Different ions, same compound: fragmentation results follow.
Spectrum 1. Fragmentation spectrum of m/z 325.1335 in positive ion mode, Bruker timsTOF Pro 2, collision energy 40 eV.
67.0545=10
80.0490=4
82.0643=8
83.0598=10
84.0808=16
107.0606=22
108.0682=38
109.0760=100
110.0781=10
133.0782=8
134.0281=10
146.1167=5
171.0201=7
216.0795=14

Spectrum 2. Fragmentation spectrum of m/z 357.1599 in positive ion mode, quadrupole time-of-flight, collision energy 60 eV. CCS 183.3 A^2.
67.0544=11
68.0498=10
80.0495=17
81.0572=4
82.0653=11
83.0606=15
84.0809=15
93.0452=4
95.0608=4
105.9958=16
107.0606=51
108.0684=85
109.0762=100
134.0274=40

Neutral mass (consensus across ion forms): 356.1524 from 325.1335 as [M+H-CH3OH]+, 356.1526 from 357.1599 as [M+H]+
Question: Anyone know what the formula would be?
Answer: C15H24N4O4S
Question: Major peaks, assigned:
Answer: from the [M+H-CH3OH]+ precursor, 216.0795 C8H14N3O2S+, 109.0760 C6H9N2+, 108.0682 C6H8N2+, 107.0606 C6H7N2+, 84.0808 C5H10N+
Question: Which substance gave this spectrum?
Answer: N-[(1-methoxycyclobutyl)methyl]-3-(1-methyl-1H-pyrazol-4-yl)-1,1-dioxo-1lambda6-thiomorpholine-4-carboxamide
Question: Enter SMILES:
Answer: COC1(CNC(=O)N2CCS(=O)(=O)CC2c2cnn(C)c2)CCC1
